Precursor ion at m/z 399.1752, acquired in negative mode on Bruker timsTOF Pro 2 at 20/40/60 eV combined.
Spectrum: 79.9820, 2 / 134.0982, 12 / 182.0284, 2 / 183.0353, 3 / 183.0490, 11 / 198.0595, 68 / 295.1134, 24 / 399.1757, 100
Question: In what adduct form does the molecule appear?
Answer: [M-H]-
Question: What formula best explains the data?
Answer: C22H28N2O3S
Question: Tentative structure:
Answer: CC(C)c1ccc(S(=O)(=O)NCC2CC(=O)N(CCc3ccccc3)C2)cc1
Question: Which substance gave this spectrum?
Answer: N-{[5-oxo-1-(2-phenylethyl)pyrrolidin-3-yl]methyl}-4-(propan-2-yl)benzene-1-sulfonamide
